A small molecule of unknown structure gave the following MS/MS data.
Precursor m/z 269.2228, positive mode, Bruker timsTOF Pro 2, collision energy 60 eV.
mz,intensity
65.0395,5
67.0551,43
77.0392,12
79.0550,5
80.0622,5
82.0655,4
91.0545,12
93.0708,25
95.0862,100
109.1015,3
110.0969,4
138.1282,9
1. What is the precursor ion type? [M+H]+
2. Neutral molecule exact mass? 268.2151
3. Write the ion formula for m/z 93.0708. C7H9+
4. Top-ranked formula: C15H28N2O2
5. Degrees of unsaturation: 3
6. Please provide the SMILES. C1CCC(O)C(CNC(C)C(=O)NC2CCCC2)C1
7. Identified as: N-cyclopentyl-2-{[(2-hydroxycyclohexyl)methyl]amino}propanamide
